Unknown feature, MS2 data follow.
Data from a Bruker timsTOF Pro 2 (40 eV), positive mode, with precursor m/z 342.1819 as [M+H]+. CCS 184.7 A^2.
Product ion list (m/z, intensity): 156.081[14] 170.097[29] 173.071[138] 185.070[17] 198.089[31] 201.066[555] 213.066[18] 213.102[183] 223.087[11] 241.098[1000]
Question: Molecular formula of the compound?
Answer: C19H23N3O3
Question: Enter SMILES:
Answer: C1CN(C(=O)CCc2nc3ccccc3c(=O)n2C2CC2)CC(C)O1
Question: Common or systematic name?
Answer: 3-cyclopropyl-2-[3-(2-methylmorpholin-4-yl)-3-oxopropyl]-3,4-dihydroquinazolin-4-one
